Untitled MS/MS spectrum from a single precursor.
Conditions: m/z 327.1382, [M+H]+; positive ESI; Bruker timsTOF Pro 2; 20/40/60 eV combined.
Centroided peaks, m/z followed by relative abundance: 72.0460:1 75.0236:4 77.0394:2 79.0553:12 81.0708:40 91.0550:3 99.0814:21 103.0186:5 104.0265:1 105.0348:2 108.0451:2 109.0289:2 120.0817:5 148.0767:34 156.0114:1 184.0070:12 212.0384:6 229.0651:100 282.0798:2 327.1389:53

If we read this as [M+H]+, the neutral should be 327.1382 - 1.0073 = 326.1309 Da.
The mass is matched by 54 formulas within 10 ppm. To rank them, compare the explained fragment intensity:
C14H20FN4O2P +0.4 ppm, 100%
C13H16F2N6O2 +2.0 ppm, 100%
C15H22N2O4S +2.7 ppm, 100%
C16H15FN6O +5.5 ppm, 100%
Fragment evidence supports C15H22N2O4S and C13H16F2N6O2 equally; accepted formula C15H22N2O4S at +2.7 ppm with RDBE 6.
Explained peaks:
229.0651 C9H13N2O3S+, loss of C6H10O
212.0384 C9H10NO3S+, loss of C6H13NO
184.0070 C7H6NO3S+, loss of C8H17NO
148.0767 C9H10NO+, loss of C6H13NO3S
99.0814 C6H11O+, loss of C9H12N2O3S
81.0708 C6H9+, loss of C9H14N2O4S
79.0553 C6H7+, loss of C9H16N2O4S
Substructures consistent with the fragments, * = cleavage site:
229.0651 *NS(=O)(=O)c1cccc(C(=O)N(C)C)c1
212.0384 *S(=O)(=O)c1cccc(C(=O)N(C)C)c1
184.0070 *NS(=O)(=O)c1cccc(C(*)=O)c1
148.0767 *c1cccc(C(=O)N(C)C)c1
Final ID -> CN(C)C(=O)c1cccc(S(=O)(=O)NC2CCCOCC2)c1 | C15H22N2O4S
